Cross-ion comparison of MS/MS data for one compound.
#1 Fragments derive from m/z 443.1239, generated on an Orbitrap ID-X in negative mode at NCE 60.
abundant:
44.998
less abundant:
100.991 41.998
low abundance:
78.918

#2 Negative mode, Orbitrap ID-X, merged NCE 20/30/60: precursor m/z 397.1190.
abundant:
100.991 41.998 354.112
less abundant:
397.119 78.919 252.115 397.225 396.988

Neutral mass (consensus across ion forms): 398.1257 from 443.1239 as [M+HCOO]-; 398.1263 from 397.1190 as [M-H]-
FORMULA	C19H19ClN6O2
FRAGMENTS	from the [M+HCOO]- precursor, 100.991 C3H2ClN2-; 41.998 CNO-
SMILES	Cn1ncc2c1CCN(C(=O)c1ccc(Cn3cc(Cl)cn3)cc1)C2C(N)=O
